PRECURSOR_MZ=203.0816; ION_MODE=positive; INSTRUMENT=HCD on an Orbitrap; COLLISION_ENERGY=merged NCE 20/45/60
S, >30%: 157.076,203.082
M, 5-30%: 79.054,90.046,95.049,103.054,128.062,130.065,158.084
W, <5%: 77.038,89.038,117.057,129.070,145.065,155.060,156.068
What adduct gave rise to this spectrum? [M+H]+
Formulas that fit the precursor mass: C11H10N2O2 (+0.5 ppm), C8H14ClF3 (+3.5 ppm), C6H11ClN6 (+4.7 ppm); 4 CHNOPSFCl formulas within 5 ppm
Write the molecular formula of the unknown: C11H10N2O2
Compute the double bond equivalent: 8
What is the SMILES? O=C(O)Cc1ccc(-n2cccn2)cc1
